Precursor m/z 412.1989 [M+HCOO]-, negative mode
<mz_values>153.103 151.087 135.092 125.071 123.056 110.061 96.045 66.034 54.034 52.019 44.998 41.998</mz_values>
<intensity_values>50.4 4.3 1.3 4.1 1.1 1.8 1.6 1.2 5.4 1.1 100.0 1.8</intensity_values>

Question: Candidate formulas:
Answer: C20H25N5O2 (-0.3 ppm), C12H27ClFN9O (-1.1 ppm), C17H29ClF3N3 (+1.3 ppm), C17H31F2NO3S (+3.9 ppm); 17 CHNOPSFCl formulas within 5 ppm
Question: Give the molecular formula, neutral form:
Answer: C20H25N5O2
Question: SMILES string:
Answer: O=C(NC1CC1)C1CCCN1C(=O)NCc1cnn(Cc2ccccc2)c1
Question: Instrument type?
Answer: Orbitrap ID-X
Question: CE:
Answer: 60% (normalized)
